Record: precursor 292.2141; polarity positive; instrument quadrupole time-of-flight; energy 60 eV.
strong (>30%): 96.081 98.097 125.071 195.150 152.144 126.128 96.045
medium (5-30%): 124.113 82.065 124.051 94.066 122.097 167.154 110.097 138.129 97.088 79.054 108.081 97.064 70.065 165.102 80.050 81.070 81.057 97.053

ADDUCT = [M+H]+
FORMULA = C15H25N5O
SMILES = CN1CCC(C2CCN(C(=O)Cc3cnnn3C)C2)CC1
